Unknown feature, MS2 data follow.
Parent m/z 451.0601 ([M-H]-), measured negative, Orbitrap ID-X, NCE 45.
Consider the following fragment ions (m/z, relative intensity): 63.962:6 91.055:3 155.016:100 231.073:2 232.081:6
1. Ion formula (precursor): C20H17F2N2O4S2-
2. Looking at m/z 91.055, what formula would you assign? C7H7-
3. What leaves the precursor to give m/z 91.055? C13H10F2N2O4S2
4. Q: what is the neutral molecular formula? C20H18F2N2O4S2
5. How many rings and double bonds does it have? 12
6. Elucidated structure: Cc1ccc(S(=O)(=O)Nc2cc(F)c(F)cc2NS(=O)(=O)c2ccc(C)cc2)cc1
